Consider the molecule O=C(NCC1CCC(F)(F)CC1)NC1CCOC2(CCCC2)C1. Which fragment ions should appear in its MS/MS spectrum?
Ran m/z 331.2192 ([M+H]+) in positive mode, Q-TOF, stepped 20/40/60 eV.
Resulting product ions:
strong (>30%): 74.061 [C3H8NO+] 93.070 [C7H9+] 95.086 [C7H11+] 121.102 [C9H13+] 130.103 [C7H13FN+] 139.112 [C9H15O+] 173.109 [C8H14FN2O+] 193.115 [C8H15F2N2O+] 331.220 [C17H29F2N2O2+]
medium (5-30%): 77.039 79.055 91.055 [C7H7+] 110.097 [C7H12N+] 113.077 [C7H10F+] 156.139 [C9H18NO+] 249.141 [C11H19F2N2O2+]
